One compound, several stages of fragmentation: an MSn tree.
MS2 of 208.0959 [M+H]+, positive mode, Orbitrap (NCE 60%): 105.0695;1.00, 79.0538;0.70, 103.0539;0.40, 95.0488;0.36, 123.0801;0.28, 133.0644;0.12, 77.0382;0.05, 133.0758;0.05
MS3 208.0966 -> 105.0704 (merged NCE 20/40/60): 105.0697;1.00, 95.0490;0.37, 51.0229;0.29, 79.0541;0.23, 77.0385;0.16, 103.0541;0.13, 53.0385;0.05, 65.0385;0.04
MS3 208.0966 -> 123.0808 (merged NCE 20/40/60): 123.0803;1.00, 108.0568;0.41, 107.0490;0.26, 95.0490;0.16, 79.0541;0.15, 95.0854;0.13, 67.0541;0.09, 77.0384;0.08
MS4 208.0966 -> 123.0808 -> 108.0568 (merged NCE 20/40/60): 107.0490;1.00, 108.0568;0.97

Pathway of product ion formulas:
C11H14NO3+ -(C3H5NO3)-> C8H9+
Q: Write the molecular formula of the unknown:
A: C11H13NO3
Q: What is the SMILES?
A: Cc1cc(C)cc(C(=O)NCC(=O)O)c1
Q: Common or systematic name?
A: 3,5-dimethylbenzoic acid glycine
